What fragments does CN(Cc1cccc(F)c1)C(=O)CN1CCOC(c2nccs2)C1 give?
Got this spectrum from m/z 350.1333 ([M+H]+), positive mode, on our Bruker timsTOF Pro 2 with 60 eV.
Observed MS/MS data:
(83.030, 5)
(84.045, 10) C4H6NO+
(86.006, 7) C3H4NS+
(95.049, 26)
(98.007, 6)
(98.060, 57) C5H8NO+
(100.022, 12) C4H6NS+
(109.045, 57) C7H6F+
(110.006, 5) C5H4NS+
(112.022, 100) C5H6NS+
(124.022, 6) C6H6NS+
(124.056, 6) C7H7FN+
(138.072, 5) C8H9FN+
(153.048, 6) C7H9N2S+
(183.059, 7) C8H11N2OS+
CCS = 180.2
